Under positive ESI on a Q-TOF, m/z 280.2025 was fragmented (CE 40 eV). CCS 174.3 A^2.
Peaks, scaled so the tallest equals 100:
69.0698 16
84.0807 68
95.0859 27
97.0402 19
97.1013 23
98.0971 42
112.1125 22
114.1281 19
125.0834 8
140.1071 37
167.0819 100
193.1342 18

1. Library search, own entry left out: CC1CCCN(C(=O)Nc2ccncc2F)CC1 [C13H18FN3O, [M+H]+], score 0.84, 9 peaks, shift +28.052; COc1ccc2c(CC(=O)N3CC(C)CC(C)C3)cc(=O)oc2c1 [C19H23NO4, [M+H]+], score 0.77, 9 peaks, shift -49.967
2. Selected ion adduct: [M+H]+
3. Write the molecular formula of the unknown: C15H25N3O2
4. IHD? 5
5. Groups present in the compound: urea
6. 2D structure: c1nc(CCC)oc1CNC(=O)N1CCCC(C)CC1
7. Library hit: 4-methyl-N-[(2-propyl-1,3-oxazol-5-yl)methyl]azepane-1-carboxamide
